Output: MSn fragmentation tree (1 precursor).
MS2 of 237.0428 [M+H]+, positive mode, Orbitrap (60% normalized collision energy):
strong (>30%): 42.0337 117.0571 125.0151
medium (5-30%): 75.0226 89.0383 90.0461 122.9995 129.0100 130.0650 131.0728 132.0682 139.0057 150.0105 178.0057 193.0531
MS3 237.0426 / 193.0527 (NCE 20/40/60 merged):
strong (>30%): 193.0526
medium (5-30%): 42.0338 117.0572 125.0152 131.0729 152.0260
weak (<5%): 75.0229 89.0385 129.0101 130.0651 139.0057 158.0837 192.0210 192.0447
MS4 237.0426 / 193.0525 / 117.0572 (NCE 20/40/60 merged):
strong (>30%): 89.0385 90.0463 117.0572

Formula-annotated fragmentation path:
C11H10ClN2O2+, minus CO2 gives C10H10ClN2+
- Composition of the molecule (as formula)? C11H9ClN2O2
- Elucidated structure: Cc1nn(-c2ccc(Cl)cc2)cc1C(=O)O
- Proper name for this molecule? 1-(4-chlorophenyl)-3-methyl-1H-pyrazole-4-carboxylic acid
